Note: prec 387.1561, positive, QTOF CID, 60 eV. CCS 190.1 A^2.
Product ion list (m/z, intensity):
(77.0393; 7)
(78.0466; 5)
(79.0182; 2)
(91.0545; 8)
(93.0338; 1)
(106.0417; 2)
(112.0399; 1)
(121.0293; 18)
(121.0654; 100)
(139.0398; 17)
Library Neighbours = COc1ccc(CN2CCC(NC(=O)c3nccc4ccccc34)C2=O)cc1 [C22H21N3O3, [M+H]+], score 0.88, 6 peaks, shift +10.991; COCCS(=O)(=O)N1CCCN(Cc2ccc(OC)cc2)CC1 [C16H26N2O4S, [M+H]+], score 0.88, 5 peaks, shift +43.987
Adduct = [M+H]+
Candidate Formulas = C21H18N6O2 (-0.8 ppm), C14H23F4N4O2P (-1.7 ppm), C20H22N2O6 (+2.7 ppm), C15H26ClF3N4S (-7.9 ppm), C24H22N2OS (+9.2 ppm); 112 CHNOPSFCl formulas within 10 ppm
Formula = C20H22N2O6
Fragments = 139.0398 C7H7O3+; 121.0654 C8H9O+; 121.0293 C7H5O2+; 91.0545 C7H7+; 77.0393 C6H5+
Diagnostic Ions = 121.0654 = methoxybenzyl; 91.0545 = benzyl/tropylium; 77.0393 = phenyl
Rdbe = 11
Smiles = COc1ccc(CN2CC(C(=O)NCc3cc(C(=O)O)c(C)o3)CC2=O)cc1
